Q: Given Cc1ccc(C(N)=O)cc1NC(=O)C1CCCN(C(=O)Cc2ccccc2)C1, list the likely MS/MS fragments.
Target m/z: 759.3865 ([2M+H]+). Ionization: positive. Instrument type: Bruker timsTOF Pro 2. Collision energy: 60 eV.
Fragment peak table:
84.081: I = 7 <C5H10N+>
112.077: I = 18 <C6H10NO+>
202.123: I = 4 <C13H16NO+>
224.102: I = 2
230.119: I = 13 <C14H16NO2+>
252.101: I = 12
262.154: I = 14 <C14H20N3O2+>
363.171: I = 100 <C22H23N2O3+>
